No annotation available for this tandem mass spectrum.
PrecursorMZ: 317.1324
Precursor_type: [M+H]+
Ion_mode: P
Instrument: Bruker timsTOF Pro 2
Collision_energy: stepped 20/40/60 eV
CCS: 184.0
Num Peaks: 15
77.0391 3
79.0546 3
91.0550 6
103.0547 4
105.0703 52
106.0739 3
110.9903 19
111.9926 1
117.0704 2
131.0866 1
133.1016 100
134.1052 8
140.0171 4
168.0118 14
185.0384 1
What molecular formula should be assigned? C17H20N2O2S
Any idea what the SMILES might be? CCc1ccc(C(C)NC(=O)CNC(=O)c2cccs2)cc1
